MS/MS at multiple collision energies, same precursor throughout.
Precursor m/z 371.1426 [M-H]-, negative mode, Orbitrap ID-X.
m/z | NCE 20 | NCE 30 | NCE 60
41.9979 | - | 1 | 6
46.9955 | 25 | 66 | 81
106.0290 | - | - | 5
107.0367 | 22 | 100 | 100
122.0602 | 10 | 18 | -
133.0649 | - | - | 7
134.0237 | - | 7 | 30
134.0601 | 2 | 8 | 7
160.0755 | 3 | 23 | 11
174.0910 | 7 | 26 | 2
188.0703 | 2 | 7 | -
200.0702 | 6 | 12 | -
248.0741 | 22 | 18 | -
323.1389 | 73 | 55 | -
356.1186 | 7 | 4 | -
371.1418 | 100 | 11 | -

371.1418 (C20H23N2O3S-) rules the low-energy spectrum, and 107.0367 (C6H5NO-) rules the high-energy one.
{"formula": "C20H24N2O3S", "smiles": "COc1ccc(NC(=O)C(CCSC)NC(=O)c2ccc(C)cc2)cc1"}
